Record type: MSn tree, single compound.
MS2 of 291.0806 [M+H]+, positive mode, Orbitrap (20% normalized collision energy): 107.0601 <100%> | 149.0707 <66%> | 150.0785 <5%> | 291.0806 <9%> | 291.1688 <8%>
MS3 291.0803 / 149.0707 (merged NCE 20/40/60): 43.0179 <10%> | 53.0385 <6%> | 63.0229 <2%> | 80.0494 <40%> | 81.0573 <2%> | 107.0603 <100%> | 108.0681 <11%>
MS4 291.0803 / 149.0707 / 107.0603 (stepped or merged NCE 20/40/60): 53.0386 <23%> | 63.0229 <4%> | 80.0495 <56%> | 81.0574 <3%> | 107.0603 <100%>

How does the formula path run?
C14H15N2O3S+, minus C6H6O2S gives C8H9N2O+, minus C2H2O gives C6H7N2+
Formula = C14H14N2O3S
Smiles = CC(=O)Nc1ccc(NS(=O)(=O)c2ccccc2)cc1
